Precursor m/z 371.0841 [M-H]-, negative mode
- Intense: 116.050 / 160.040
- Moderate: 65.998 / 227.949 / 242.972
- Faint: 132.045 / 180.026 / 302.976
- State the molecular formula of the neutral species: C19H14F2N2O4
- SMILES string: O=C(CNC(=O)c1ccccc1)OCc1cc(-c2ccc(F)cc2F)on1
- MS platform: Orbitrap ID-X
- Energy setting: merged NCE 15/20/60
